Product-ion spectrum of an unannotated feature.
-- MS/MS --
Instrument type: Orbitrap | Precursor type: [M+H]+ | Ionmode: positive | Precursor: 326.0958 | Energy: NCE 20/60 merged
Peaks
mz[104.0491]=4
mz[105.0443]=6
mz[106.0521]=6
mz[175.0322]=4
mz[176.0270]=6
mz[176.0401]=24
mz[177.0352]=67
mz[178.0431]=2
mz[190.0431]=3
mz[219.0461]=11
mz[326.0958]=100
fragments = 219.0461 C10H9N3OS+; 177.0352 C8H7N3S+; 176.0270 C8H6N3S+; 104.0491 C7H6N+
formula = C17H15N3O2S
rdbe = 12
groups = amide; benzene ring; pyridine; thiazole
smiles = Cc1ccccc1OCC(=O)Nc1nc(-c2ccncc2)cs1
